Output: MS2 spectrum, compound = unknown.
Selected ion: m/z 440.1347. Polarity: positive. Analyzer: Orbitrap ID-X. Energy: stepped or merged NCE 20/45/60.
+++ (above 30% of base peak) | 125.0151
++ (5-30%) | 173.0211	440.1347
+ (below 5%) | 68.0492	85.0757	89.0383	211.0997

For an [M+H]+ ion, the uncharged species has mass 440.1347 - 1.0073 = 439.1274 Da.
Got 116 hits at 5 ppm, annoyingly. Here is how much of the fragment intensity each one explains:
C21H21ClF3N3O2 0.0 ppm, 100%
C19H18ClN9O2 +0.5 ppm, 100%
C17H27Cl2N3O6 -0.6 ppm, 100%
Although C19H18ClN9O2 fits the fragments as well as C21H21ClF3N3O2 does, the formula is C21H21ClF3N3O2 (0.0 ppm, RDBE 11).
Fragment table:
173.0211 C8H4F3O+, loss of C13H18ClN3O
125.0151 C7H6Cl+, loss of C14H16F3N3O2; chlorobenzyl
Putative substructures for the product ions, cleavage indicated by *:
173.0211 *C(=O)c1cccc(C(F)(F)F)c1
125.0151 *Cc1ccc(Cl)cc1
Verdict: CCR2 antagonist 4, formula C21H21ClF3N3O2, SMILES O=C(CNC(=O)c1cccc(C(F)(F)F)c1)NC1CCN(Cc2ccc(Cl)cc2)C1.
